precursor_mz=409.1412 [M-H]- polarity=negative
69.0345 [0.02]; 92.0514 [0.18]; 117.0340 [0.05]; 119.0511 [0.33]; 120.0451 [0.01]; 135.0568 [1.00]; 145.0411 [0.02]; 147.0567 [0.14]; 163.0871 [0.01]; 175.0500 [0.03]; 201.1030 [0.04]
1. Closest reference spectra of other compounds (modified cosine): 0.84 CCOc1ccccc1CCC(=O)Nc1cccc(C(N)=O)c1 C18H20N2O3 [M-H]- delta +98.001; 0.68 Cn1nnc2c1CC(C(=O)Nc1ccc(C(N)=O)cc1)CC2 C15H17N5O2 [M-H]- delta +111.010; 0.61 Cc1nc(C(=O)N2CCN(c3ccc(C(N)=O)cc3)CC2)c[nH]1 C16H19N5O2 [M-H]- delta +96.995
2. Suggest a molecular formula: C22H22N2O6
3. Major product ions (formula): 147.0567 C8H7N2O-, 135.0568 C7H7N2O-, 119.0511 C8H7O-, 117.0340 C8H5O-, 92.0514 C6H6N-
4. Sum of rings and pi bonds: 13
5. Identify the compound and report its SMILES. O=C(Nc1cccc(C(=O)N2CCC(O)(C(=O)O)CC2)c1)C1Cc2ccccc2O1
6. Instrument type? Bruker timsTOF Pro 2
7. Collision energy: 60 eV
8. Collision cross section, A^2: 194.2
